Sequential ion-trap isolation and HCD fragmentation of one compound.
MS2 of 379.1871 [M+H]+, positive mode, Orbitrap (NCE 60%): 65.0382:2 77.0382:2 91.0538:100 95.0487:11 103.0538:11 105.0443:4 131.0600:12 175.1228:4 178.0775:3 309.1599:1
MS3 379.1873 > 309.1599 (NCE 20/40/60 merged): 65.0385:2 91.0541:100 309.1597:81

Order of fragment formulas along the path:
C20H23N6O2+ -(CH2N4)-> C19H21N2O2+
1. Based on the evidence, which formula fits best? C20H22N6O2
2. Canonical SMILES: O=C(OCc1ccccc1)N1CCN(C(c2ccccc2)c2nn[nH]n2)CC1
3. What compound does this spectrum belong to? Benzyl 4-(phenyl(1H-tetrazol-5-yl)methyl)piperazine-1-carboxylate
